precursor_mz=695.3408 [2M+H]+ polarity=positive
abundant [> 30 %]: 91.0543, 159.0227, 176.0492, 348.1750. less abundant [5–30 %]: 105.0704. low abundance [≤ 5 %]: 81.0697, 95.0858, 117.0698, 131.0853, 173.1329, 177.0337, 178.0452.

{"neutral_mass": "347.1667", "formula": "C18H25N3O2S", "fragments": "105.0704 C8H9+, 95.0858 C7H11+, 91.0543 C7H7+", "smiles": "Cc1nc(S(=O)(=O)NCC2(c3ccccc3)CCCCC2)cn1C", "name": "1,2-dimethyl-N-[(1-phenylcyclohexyl)methyl]-1H-imidazole-4-sulfonamide", "instrument": "Bruker timsTOF Pro 2", "collision_energy": "60 eV", "ccs": "254.8"}
